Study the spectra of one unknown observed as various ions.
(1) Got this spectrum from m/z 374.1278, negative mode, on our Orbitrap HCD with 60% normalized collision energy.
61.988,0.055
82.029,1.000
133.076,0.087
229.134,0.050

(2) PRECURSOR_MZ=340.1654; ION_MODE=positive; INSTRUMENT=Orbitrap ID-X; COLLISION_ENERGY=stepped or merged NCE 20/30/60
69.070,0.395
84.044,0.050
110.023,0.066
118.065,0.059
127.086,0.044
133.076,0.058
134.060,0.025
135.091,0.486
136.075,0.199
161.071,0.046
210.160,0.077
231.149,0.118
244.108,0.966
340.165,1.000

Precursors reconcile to 339.1584 from 374.1278 as [M+Cl]-, 339.1581 from 340.1654 as [M+H]+.
Provide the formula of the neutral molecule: C19H21N3O3. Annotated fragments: from the [M+Cl]- precursor, 229.134 C14H17N2O-, 82.029 C4H4NO-. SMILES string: Cc1oncc1C(=O)Nc1ccc2c(c1)N(C(=O)C1CCCC1)CC2.
